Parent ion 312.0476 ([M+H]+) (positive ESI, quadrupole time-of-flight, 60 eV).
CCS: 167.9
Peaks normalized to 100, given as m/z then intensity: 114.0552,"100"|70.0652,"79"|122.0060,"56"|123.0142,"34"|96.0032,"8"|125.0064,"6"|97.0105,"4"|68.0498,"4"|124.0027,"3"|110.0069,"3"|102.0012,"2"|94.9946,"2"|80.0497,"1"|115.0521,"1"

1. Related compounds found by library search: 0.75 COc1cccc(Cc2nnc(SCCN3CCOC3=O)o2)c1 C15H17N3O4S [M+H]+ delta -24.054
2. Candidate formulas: C11H13Cl2F2N3O (-0.2 ppm), C12H13N3O3S2 (+1.6 ppm), C10H15FNO5PS (+3.4 ppm), C15H4F3N5 (-5.0 ppm), C7H15ClFNO9 (-5.2 ppm); 70 CHNOPSFCl formulas within 10 ppm
3. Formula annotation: C12H13N3O3S2
4. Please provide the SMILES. Cc1ccsc1-c1nnc(SCCN2CCOC2=O)o1
